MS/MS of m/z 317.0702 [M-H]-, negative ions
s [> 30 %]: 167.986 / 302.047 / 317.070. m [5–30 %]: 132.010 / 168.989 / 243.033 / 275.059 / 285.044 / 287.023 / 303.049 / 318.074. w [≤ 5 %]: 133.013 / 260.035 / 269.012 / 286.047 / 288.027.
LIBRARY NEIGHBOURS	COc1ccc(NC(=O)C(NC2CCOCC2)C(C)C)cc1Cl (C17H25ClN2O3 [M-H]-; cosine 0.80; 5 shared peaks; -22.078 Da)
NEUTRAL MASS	318.0771
CANDIDATE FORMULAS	C16H15ClN2O3 (+1.1 ppm), C10H19FO8S (-3.1 ppm), C14H11F5N2O (-5.3 ppm), C16H18Cl2F2 (+6.6 ppm), C12H11ClN8O (+9.6 ppm); 75 CHNOPSFCl formulas within 10 ppm
FORMULA	C16H15ClN2O3
FRAGMENTS	302.047 C15H11ClN2O3-; 287.023 C14H8ClN2O3-; 285.044 C15H10ClN2O2-; 167.986 C7H3ClNO2-; 132.010 C7H2NO2-
RDBE	10
SMILES	COc1ccc(Cl)cc1NC(=O)c1cccc(NC(C)=O)c1
INSTRUMENT	Bruker timsTOF Pro 2
COLLISION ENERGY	20/40/60 eV combined
CCS	177.2
